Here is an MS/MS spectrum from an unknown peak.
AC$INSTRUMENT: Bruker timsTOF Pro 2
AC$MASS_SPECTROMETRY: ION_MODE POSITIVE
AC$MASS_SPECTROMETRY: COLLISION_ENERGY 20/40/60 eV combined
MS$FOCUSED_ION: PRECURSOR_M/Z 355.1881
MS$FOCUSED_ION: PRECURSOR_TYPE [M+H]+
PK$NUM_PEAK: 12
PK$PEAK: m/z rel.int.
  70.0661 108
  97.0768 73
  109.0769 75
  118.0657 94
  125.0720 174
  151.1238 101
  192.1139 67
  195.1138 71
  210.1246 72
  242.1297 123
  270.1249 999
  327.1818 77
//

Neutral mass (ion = [M+H]+): 355.1881 - 1.0073 = 354.1808 Da.
Against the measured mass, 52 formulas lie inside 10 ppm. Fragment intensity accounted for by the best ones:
C18H22N6O2 +1.1 ppm, 100%
C18H30N2OS2 +2.5 ppm, 87%
C10H26N8O4S +3.0 ppm, 85%
C13H23ClN10 +3.5 ppm, 85%
C13H22F4N6O +4.8 ppm, 92%
Since C18H22N6O2 explains more fragment intensity than any rival, it was chosen (+1.1 ppm, RDBE 11).
Interpreting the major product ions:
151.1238 C9H15N2+, loss of C9H8N4O2
125.0720 C6H9N2O+, loss of C12H14N4O
118.0657 C8H8N+, loss of C10H15N5O2
109.0769 C6H9N2+, loss of C12H14N4O2
70.0661 C4H8N+, loss of C14H15N5O2; pyrrolinium (proline/pyrrolidine immonium)
Fragment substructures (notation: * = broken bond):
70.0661 *C1CCCN1*
Best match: Cc1ccc(-c2nnn(CC(=O)N3CCCC3C(=O)NC3CC3)n2)cc1 [C18H22N6O2]
